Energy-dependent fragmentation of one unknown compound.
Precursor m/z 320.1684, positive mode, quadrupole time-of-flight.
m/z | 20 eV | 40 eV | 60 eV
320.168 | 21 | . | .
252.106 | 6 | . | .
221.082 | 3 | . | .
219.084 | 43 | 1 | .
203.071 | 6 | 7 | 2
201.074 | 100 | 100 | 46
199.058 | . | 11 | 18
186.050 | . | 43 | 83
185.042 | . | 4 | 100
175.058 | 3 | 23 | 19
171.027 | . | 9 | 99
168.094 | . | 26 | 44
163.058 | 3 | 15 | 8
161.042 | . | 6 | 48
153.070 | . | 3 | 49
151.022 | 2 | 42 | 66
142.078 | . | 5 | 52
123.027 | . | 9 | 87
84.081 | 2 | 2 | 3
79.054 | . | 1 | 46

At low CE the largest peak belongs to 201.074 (C13H13S+); by high CE, 185.042 (C12H9S+) is largest.
- What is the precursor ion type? [M+H]+
- Fragmentation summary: 219.084 C13H15OS+; 201.074 C13H13S+; 199.058 C13H11S+; 186.050 C12H10S+; 185.042 C12H9S+; 175.058 C11H11S+; 171.027 C11H7S+; 163.058 C10H11S+
- Which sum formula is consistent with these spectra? C18H25NO2S
- Can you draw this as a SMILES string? Cc1ccc(SC2CCCC2)c(C(=O)N2CCC(O)CC2)c1
